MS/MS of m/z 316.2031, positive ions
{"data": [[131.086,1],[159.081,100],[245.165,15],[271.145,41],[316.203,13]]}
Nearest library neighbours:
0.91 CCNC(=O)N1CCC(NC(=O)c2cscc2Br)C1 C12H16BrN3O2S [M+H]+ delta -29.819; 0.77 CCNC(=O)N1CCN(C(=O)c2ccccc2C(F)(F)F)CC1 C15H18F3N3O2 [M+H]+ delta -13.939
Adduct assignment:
[M+H]+
Monoisotopic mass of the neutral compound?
315.1947
Candidate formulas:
C11H25N9S (+1.5 ppm), C10H27ClFN7O (+2.7 ppm), C18H25N3O2 (+3.6 ppm), C8H23F2N9O2 (+4.9 ppm), C13H25F4N3O (+7.8 ppm); 19 CHNOPSFCl formulas within 10 ppm
Formula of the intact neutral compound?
C18H25N3O2
Interpreted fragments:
271.145 C16H19N2O2+; 245.165 C15H21N2O+; 159.081 C11H11O+
DBE:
8
Proposed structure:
C1CCc2c(C(=O)NC3CCN(C(=O)NCC)C3)ccc(C)c21
What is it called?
N-ethyl-3-(7-methyl-2,3-dihydro-1H-indene-4-amido)pyrrolidine-1-carboxamide
Instrument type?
Bruker timsTOF Pro 2
CE:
20 eV
Collision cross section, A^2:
181.8
